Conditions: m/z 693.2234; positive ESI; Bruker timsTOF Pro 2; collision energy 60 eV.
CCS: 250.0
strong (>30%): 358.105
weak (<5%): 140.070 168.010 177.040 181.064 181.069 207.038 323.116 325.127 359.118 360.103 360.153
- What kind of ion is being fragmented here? [2M+Na]+
- Formula: C20H17NO4
- Functional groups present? lactone, amide, benzene ring, pyrrolidine
- Compound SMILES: C1OC(=O)C2CN(C(=O)C3c4ccccc4Oc4ccccc43)CC12
